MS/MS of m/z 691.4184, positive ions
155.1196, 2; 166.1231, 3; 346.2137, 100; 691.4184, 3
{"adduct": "[2M+H]+", "formula": "C19H27N3O3", "precursor_ion": "C38H55N6O6+", "rdbe": "8", "groups": "lactam; urea; benzene ring", "smiles": "Cc1cc(C)cc(OCCNC(=O)NC2CCC(=O)NC23CCC3)c1", "instrument": "Bruker timsTOF Pro 2", "collision_energy": "20 eV", "ccs": "259.4"}
